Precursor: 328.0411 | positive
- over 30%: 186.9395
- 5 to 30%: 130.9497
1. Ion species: [M+H]+
2. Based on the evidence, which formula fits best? C11H14BrN5O2
3. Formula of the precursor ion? C11H15BrN5O2+
4. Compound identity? 5-bromo-3-methyl-N-[1-(1H-1,2,3,4-tetrazol-5-yl)butyl]furan-2-carboxamide
5. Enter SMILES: CCCC(NC(=O)c1oc(Br)cc1C)c1nnn[nH]1
6. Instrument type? Bruker timsTOF Pro 2
7. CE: 40 eV
8. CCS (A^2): 166.8
